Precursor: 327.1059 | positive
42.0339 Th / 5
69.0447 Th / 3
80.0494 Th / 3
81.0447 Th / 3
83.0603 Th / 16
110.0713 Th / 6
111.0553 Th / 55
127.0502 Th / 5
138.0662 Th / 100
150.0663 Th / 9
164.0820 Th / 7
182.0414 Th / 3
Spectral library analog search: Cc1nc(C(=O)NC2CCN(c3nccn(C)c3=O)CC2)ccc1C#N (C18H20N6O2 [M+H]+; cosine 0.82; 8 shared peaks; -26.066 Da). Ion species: [M+H]+. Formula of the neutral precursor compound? C14H13F3N4O2. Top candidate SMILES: Cn1ccnc(N2CC(Oc3ccnc(C(F)(F)F)c3)C2)c1=O. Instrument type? Orbitrap ID-X. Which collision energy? NCE 60%.
